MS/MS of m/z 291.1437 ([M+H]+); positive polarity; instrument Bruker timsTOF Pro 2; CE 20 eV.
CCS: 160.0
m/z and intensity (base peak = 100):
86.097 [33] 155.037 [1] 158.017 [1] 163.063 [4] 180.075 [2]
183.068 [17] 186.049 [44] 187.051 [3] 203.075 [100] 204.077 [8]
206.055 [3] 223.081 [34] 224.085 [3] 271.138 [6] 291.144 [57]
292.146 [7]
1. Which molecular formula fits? C12H17F3N4O
2. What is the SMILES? CCn1ncc(NC(=O)NC(C)C2CC2)c1C(F)(F)F
